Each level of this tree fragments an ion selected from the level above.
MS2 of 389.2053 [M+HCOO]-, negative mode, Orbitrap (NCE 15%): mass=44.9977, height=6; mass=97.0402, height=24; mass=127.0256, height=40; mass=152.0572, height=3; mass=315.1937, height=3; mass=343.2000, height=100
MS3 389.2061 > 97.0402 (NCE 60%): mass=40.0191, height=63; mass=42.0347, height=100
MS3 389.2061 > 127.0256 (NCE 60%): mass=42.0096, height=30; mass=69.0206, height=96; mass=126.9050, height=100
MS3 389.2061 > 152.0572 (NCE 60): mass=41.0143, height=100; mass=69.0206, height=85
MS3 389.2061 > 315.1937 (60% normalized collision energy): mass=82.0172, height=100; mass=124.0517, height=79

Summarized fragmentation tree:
C17H25N8O3- -(C12H19N3O2)-> C5H6N5O-
FORMULA	C16H24N8O
SMILES	Cc1nc(C2CCN(C)CC2)c2n1CCN(C(=O)Cn1cnnn1)C2
